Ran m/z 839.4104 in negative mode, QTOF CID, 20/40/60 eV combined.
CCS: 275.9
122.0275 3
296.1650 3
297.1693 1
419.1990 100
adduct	[2M-H]-
neutral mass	420.2083
formula	C22H32N2O4S
fragments	122.0275 C3H8NO2S-
smiles	CC(C)NS(=O)(=O)Cc1ccccc1CNC(=O)C12CC3CC(CC(O)(C3)C1)C2
